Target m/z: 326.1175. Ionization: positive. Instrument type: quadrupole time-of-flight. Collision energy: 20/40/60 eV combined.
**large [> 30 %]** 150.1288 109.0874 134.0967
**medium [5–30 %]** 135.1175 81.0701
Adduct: [M+H-H2O]+
Neutral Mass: 343.1202
Candidate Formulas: C14H21N3O5S (+1.7 ppm), C9H19ClF5N5O (+2.8 ppm), C17H20F3NOS (-2.9 ppm), C17H26ClNS2 (+3.7 ppm), C11H25N3O5S2 (-8.1 ppm); 67 CHNOPSFCl formulas within 10 ppm
Formula: C14H21N3O5S
Fragments: 150.1288 C10H16N+; 135.1175 C10H15+; 134.0967 C9H12N+; 109.0874 C7H11N+; 81.0701 C6H9+
Smiles: CC1(C)CN(S(=O)(=O)c2[nH]ncc2C(=O)O)CC2(CCCC2)O1
